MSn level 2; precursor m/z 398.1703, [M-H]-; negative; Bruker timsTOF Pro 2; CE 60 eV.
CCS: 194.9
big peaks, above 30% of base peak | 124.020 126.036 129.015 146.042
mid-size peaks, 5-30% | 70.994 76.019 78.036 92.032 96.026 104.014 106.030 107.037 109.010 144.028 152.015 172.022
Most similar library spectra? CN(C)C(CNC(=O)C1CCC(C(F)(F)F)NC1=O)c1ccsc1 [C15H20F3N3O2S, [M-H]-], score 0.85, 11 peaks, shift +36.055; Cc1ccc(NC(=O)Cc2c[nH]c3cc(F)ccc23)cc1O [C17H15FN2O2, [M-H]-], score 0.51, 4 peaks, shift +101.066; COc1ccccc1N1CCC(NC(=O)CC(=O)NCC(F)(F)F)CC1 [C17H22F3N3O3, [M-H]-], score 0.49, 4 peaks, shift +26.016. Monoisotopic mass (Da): 399.1770. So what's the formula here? C19H24F3N3O3. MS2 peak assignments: 172.022 C7H4F2NO2-; 146.042 C6H6F2NO-; 129.015 C6H3F2O-; 126.036 C6H5FNO-; 92.032 C3H4F2N-. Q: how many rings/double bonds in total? 8. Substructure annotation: amide; lactam; methoxy; aniline nitrogen; benzene ring; pyrrolidine; trifluoromethyl. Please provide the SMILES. COc1ccccc1N1CCC(CNC(=O)C2CCC(C(F)(F)F)NC2=O)C1.
